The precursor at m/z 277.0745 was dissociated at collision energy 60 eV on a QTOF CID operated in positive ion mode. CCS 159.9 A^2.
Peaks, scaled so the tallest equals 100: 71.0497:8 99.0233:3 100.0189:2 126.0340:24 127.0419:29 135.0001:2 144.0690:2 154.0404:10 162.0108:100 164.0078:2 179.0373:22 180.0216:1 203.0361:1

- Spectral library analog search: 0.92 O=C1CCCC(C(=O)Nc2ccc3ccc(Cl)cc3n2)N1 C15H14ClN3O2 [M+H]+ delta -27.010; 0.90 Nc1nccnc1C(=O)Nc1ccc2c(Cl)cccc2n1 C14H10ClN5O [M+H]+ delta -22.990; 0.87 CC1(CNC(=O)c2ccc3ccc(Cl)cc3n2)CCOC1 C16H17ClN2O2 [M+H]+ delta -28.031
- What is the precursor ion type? [M+H]+
- What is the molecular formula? C14H13ClN2O2
- Write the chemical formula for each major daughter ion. 162.0108 C9H5ClN+; 127.0419 C9H5N+; 126.0340 C9H4N+
- What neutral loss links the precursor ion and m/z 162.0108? C5H9NO2
- Structure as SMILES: O=C(Nc1cc(Cl)c2ccccc2n1)C1CCCO1
